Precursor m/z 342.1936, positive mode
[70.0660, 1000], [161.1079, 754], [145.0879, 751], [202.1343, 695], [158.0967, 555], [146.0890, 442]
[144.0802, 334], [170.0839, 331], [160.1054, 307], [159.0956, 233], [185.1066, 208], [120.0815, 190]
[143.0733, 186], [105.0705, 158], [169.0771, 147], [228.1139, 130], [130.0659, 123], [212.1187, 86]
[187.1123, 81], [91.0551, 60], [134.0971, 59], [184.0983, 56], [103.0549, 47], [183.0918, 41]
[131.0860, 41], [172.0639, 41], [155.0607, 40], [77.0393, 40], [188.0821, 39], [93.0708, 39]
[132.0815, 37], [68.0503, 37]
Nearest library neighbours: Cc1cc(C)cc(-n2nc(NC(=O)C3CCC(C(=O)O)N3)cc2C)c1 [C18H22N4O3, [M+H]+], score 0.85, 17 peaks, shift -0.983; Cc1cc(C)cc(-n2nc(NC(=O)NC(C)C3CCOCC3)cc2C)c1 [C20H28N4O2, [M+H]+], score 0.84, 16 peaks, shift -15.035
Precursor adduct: [M+H]+
Anyone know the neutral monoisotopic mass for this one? 341.1852
Possible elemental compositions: C15H32FNO2S2 (+1.4 ppm), C18H23N5O2 (+3.4 ppm), C10H28ClN9S (-4.0 ppm), C13H21F2N9 (-7.3 ppm), C17H27NO6 (+7.3 ppm); 31 CHNOPSFCl formulas within 10 ppm
Give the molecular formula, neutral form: C18H23N5O2
Which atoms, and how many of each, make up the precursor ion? C18H24N5O2+
Informative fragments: 70.0660 = pyrrolinium (proline/pyrrolidine immonium)
Functional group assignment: amide, urea, benzene ring, pyrrolidine, pyrazole
Molecular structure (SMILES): Cc1cc(C)cc(-n2nc(NC(=O)C3CCCN3C(N)=O)cc2C)c1
Instrument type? Bruker timsTOF Pro 2
Which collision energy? 60 eV
CCS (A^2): 191.0
